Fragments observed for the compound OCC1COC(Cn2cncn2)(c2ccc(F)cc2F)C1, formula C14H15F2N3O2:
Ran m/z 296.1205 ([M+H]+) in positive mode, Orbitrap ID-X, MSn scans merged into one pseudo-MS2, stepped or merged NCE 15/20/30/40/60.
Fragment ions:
Big peaks (>30%): 127.0351 [C7H5F2+],227.0879 [C12H13F2O2+],296.1206 [C14H16F2N3O2+] | Mid-size peaks (5-30%): 57.0134,70.0398 [C2H4N3+],101.0196,107.0290 [C7H4F+] | Small peaks (<5%): 81.0134,141.0144 [C7H3F2O+],153.0508 [C9H7F2+],164.0430 [C10H6F2+],181.0823 [C11H11F2+],209.0773 [C12H11F2O+]
